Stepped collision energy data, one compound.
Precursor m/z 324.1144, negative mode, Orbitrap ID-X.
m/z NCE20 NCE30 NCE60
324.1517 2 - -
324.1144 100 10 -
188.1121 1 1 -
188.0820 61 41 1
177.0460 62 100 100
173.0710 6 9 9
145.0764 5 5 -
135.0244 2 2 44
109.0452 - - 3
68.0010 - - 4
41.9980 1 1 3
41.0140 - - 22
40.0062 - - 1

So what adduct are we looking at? [M-H]-
Main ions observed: 188.0820 C10H10N3O-, 41.0140 CHN2-
Proposed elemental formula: C18H16FN3O2
Annotation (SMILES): Cc1ccc(C)c(-c2nnc(NC(=O)Cc3ccc(F)cc3)o2)c1
